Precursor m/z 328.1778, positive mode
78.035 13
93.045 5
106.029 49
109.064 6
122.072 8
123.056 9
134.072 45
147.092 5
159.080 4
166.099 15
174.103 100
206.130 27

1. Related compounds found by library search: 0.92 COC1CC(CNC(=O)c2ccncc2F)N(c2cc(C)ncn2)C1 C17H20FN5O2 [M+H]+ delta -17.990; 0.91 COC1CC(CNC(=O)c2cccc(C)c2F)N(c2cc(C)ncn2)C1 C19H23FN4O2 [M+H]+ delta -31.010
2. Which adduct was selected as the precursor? [M+H]+
3. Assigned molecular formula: C17H21N5O2
4. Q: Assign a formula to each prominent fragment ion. 174.103 C10H12N3+, 134.072 C7H8N3+, 106.029 C6H4NO+
5. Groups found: amide; methoxy; pyridine; pyrrolidine; pyrimidine
6. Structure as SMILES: COC1CC(CNC(=O)c2cccnc2)N(c2cc(C)ncn2)C1
7. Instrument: Bruker timsTOF Pro 2
8. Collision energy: 40 eV
9. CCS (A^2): 178.8
